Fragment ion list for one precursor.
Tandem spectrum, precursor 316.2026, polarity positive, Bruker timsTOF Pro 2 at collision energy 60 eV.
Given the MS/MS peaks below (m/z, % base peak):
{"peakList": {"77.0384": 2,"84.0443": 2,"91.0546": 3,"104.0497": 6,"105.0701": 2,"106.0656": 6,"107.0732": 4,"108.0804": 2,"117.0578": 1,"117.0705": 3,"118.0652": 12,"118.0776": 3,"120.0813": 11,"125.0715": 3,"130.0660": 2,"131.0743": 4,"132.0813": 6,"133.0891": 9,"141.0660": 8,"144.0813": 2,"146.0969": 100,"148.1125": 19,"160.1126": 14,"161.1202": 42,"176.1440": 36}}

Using [M+H]+, the arithmetic 316.2026 - 1.0073 gives 315.1953 Da for M.
Within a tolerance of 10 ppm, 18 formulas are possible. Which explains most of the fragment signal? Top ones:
C18H25N3O2 +2.1 ppm, 98%
C11H22FN9O +6.9 ppm, 96%
C13H23F2N7 -9.4 ppm, 93%
Equal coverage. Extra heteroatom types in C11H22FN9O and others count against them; C18H25N3O2 stands (+2.1 ppm, RDBE 8).
Main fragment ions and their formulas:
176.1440 C12H18N+, loss of C6H8N2O2
161.1202 C11H15N+, loss of C7H11N2O2
160.1126 C11H14N+, loss of C7H12N2O2
148.1125 C10H14N+, loss of C8H12N2O2
146.0969 C10H12N+, loss of C8H14N2O2
Likely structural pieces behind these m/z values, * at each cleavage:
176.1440 *CN(C)c1ccc(C(C)(C)C)cc1
161.1202 *N(C)c1ccc(C(C)(C)C)cc1
160.1126 *N(C)c1ccc(C(C)(C)C)cc1
What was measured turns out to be CN(Cc1cc(=O)n(C)c(=O)n1C)c1ccc(C(C)(C)C)cc1, i.e. C18H25N3O2.
